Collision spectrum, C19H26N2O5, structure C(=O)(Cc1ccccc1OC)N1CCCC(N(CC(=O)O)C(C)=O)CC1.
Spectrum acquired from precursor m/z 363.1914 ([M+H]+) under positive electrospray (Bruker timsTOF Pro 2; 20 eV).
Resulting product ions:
98.097 (12, C6H12N+), 121.066 (4, C8H9O+), 215.140 (42, C10H19N2O3+), 246.149 (13, C15H20NO2+), 286.111 (9), 321.182 (41, C17H25N2O4+), 363.192 (100, C19H27N2O5+)
Ion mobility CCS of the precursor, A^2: 184.6
